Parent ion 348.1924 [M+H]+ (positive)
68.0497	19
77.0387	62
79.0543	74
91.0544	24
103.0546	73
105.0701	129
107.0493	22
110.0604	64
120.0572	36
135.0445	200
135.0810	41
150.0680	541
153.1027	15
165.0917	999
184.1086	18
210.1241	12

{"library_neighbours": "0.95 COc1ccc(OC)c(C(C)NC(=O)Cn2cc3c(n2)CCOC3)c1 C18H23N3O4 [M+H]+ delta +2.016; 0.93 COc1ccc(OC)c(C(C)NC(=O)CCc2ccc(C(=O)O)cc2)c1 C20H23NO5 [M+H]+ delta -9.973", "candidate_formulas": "C10H27ClFN7O3 (+1.0 ppm), C18H25N3O4 (+1.8 ppm), C17H28F2NO2P (+7.3 ppm), C16H24F3N3O2 (+8.8 ppm), C14H21N9O2 (+9.5 ppm); 34 CHNOPSFCl formulas within 10 ppm", "formula": "C18H25N3O4", "fragments": "165.0917 C10H13O2+, 150.0680 C7H8N3O+, 135.0445 C8H7O2+", "smiles": "COc1ccc(OC)c(C(C)NC(=O)N(C)Cc2c(C)noc2C)c1", "instrument": "Bruker timsTOF Pro 2", "collision_energy": "20/40/60 eV combined", "ccs": "178.7"}
